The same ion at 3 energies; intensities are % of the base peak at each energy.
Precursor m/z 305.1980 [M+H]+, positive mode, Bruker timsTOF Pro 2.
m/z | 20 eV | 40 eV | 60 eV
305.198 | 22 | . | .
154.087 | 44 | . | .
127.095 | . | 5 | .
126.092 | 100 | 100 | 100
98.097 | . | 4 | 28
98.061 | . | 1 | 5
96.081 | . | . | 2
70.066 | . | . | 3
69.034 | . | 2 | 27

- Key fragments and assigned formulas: 154.087 C8H12NO2+, 126.092 C7H12NO+, 98.097 C6H12N+, 69.034 C4H5O+
- Which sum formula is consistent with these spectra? C16H24N4O2
- Predicted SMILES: CCC(C(=O)N(C)c1cccnc1N(C)C)N1CCCC1=O
- Which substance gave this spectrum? N-[2-(dimethylamino)pyridin-3-yl]-N-methyl-2-(2-oxopyrrolidin-1-yl)butanamide
